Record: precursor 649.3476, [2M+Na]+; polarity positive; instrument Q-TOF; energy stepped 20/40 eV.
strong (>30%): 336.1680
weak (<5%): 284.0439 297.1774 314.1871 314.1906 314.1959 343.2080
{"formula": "C18H23N3O2", "smiles": "c1coc(C)c1CNc1ccc(C(=O)N2CCCC(C)C2)cn1"}
